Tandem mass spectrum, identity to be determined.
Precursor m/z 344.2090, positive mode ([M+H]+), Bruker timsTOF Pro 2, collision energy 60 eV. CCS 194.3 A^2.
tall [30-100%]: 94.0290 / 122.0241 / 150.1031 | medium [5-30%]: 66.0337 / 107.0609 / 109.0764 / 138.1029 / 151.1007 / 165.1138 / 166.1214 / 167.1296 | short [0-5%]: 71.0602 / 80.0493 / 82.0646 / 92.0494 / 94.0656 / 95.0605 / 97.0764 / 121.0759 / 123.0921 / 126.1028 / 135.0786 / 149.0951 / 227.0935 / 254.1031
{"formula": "C18H25N5O2", "smiles": "Cc1cc(CNC(=O)c2ccc(OC(C)(C)C)nc2)nc(N(C)C)n1"}
